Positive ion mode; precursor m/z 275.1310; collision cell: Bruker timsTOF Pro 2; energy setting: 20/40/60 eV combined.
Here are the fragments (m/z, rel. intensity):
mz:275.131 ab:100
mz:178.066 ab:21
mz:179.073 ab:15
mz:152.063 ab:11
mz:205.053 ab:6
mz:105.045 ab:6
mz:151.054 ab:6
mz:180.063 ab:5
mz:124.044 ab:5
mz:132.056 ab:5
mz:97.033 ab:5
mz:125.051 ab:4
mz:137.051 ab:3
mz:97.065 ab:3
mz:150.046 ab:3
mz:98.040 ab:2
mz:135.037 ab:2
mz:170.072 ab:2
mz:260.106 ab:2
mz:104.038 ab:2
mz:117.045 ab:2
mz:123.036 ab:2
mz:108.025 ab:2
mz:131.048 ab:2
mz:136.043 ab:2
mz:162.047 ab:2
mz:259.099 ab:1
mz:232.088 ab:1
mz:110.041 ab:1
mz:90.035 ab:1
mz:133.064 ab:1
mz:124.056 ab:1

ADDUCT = [M+H]+
NEUTRAL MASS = 274.1230
PRECURSOR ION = C14H16FN4O+
FORMULA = C14H15FN4O
GROUPS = amide; benzene ring; aryl fluoride
SMILES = CC1(C)CC1C(=O)Nc1ccc(-n2cncn2)c(F)c1
